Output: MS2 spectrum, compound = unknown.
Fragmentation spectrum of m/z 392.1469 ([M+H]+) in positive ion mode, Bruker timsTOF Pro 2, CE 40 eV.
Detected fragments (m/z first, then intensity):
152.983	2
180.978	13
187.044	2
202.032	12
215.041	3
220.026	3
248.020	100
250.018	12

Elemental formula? C19H25N3O2S2. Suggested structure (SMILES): CN(CC(=O)NC(C)(C)C)C(=O)c1c(-n2cccc2)sc2c1CCSC2. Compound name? N-tert-butyl-2-{N-methyl-1-[2-(1H-pyrrol-1-yl)-4H,5H,7H-thieno[2,3-c]thiopyran-3-yl]formamido}acetamide.
